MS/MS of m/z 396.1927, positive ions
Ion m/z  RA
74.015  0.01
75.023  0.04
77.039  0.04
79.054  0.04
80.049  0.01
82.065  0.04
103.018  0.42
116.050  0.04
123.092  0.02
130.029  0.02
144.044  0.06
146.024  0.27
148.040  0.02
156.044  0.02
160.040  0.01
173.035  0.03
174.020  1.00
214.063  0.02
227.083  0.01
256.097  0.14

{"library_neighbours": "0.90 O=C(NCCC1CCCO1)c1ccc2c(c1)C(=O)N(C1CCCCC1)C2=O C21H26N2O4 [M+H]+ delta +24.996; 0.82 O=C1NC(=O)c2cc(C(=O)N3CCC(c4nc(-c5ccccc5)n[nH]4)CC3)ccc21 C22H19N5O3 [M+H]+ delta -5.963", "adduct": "[M+H]+", "neutral_mass": "395.1845", "formula": "C22H25N3O4", "fragments": "256.097 C15H14NO3+, 174.020 C9H4NO3+, 146.024 C8H4NO2+, 144.044 C9H6NO+, 103.018 C7H3O+, 82.065 C5H8N+, 79.054 C6H7+, 75.023 C6H3+", "smiles": "O=C1CC2CCC(CN1)N2C(=O)c1ccc2c(c1)C(=O)N(C1CCCCC1)C2=O", "name": "2-cyclohexyl-5-{4-oxo-3,9-diazabicyclo[4.2.1]nonane-9-carbonyl}-2,3-dihydro-1H-isoindole-1,3-dione", "instrument": "Bruker timsTOF Pro 2", "collision_energy": "60 eV", "ccs": "206.7"}
